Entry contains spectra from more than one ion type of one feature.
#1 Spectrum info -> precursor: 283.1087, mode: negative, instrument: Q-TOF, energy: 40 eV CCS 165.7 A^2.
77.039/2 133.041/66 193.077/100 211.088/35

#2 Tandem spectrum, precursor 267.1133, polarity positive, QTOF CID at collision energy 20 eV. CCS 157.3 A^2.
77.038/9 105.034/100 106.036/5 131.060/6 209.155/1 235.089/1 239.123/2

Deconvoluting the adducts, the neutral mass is 284.1160 from 283.1087 as [M-H]-; 284.1166 from 267.1133 as [M+H-H2O]+.
1. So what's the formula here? C16H16N2O3
2. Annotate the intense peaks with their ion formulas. from the [M+H-H2O]+ precursor, 131.060 C8H7N2+; 105.034 C7H5O+; 77.038 C6H5+
3. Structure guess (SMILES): COCC(=O)Nc1ccccc1NC(=O)c1ccccc1
